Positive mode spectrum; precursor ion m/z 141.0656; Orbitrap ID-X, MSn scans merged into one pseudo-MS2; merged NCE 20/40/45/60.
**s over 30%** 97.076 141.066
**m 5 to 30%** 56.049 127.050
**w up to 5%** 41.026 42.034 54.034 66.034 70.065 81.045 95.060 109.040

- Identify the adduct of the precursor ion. [M+H]+
- Formulas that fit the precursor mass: C6H8N2O2 (-1.8 ppm)
- Neutral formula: C6H8N2O2
- Peak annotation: 127.050 C5H7N2O2+; 109.040 C5H5N2O+; 97.076 C5H9N2+
- Structure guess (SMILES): Cc1ncc(C(=O)O)n1C
